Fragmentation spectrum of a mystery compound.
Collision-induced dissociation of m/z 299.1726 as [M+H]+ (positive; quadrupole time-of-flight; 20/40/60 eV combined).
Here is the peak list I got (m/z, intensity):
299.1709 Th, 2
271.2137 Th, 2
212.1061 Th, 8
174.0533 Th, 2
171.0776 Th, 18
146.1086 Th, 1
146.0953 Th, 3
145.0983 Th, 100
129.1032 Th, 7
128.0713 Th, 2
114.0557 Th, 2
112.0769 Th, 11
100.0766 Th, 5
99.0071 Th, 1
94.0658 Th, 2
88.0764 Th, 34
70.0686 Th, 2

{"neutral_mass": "298.1641", "precursor_ion": "C13H23N4O4+", "fragments": "171.0776 C7H11N2O3+; 145.0983 C6H13N2O2+; 129.1032 C6H13N2O+; 112.0769 C6H10NO+; 100.0766 C5H10NO+; 88.0764 C4H10NO+", "diagnostic_ions": "100.0766 = methylene-morpholinium", "formula": "C13H22N4O4", "rdbe": "5", "groups": "amide, lactam, urea, morpholine", "smiles": "CC1NC(=O)CCC1NC(=O)NCC(=O)N1CCOCC1"}
